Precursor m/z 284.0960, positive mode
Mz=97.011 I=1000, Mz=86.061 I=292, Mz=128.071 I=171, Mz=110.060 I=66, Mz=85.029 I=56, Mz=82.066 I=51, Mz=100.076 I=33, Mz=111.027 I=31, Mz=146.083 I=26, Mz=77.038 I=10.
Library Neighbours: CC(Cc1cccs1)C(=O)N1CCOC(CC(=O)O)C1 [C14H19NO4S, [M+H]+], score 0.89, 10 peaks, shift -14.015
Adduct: [M+H]+
Formula: C13H17NO4S
Precursor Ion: C13H18NO4S+
Fragments: 128.071 C6H10NO2+; 111.027 C6H7S+; 110.060 C6H8NO+; 100.076 C5H10NO+; 97.011 C5H5S+; 86.061 C4H8NO+; 85.029 C4H5O2+; 82.066 C5H8N+
Smiles: O=C(O)CC1CN(C(=O)CCc2cccs2)CCO1
Instrument: Bruker timsTOF Pro 2
Collision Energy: 40 eV
